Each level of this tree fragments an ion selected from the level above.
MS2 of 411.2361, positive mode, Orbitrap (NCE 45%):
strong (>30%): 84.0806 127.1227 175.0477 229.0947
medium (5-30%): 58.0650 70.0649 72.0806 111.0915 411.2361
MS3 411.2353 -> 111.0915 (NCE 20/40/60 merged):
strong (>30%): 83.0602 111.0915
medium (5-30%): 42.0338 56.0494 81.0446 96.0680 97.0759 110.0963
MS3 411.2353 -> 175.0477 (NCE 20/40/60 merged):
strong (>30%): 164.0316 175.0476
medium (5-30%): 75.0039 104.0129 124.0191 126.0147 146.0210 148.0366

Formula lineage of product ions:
C21H30F3N4O+ -(C15H19F3N2O)-> C6H11N2+
C21H30F3N4O+ -(C14H24N2O)-> C7H6F3N2+
adduct: [M+H]+
formula: C21H29F3N4O
smiles: CCN1CCN(CC#CCOC2CCN(c3cc(C(F)(F)F)ccn3)CC2)CC1
name: 1-ethyl-4-[4-({1-[4-(trifluoromethyl)pyridin-2-yl]piperidin-4-yl}oxy)but-2-yn-1-yl]piperazine
